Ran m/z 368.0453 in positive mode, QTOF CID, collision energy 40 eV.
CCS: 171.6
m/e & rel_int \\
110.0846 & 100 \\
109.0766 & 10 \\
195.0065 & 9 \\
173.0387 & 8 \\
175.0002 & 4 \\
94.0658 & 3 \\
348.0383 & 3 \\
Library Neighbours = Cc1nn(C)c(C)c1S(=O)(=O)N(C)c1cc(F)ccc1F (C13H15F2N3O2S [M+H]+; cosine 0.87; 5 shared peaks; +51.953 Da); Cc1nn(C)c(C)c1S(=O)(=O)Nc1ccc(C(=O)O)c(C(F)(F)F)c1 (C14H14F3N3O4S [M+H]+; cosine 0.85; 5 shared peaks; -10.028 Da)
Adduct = [M+H]+
Neutral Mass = 367.0369
Formula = C13H13ClF3N3O2S
Precursor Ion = C13H14ClF3N3O2S+
Fragments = 173.0387 C6H9N2O2S+; 110.0846 C6H10N2+
Name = N-[4-chloro-2-(trifluoromethyl)phenyl]-1,3,5-trimethyl-1H-pyrazole-4-sulfonamide
Smiles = Cc1nn(C)c(C)c1S(=O)(=O)Nc1ccc(Cl)cc1C(F)(F)F
